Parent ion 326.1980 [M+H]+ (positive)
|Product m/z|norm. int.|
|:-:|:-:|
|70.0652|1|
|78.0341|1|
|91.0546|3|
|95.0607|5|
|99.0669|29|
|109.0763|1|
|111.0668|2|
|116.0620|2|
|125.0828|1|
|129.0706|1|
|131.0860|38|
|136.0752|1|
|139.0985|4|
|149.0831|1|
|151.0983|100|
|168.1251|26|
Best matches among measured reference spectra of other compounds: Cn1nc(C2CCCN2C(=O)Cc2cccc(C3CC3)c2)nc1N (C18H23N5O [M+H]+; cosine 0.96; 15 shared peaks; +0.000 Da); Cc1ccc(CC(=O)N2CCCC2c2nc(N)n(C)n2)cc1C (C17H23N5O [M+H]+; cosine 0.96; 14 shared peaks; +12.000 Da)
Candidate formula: C18H23N5O
Which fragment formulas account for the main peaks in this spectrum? 168.1251 C7H14N5+; 151.0983 C7H11N4+; 139.0985 C6H11N4+; 131.0860 C10H11+; 99.0669 C3H7N4+
Which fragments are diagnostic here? 91.0546 = benzyl/tropylium
Can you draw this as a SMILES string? Cn1nc(C2CCCN2C(=O)Cc2ccc3c(c2)CCC3)nc1N
Instrument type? Bruker timsTOF Pro 2
CE: 40 eV
Collision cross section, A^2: 184.0
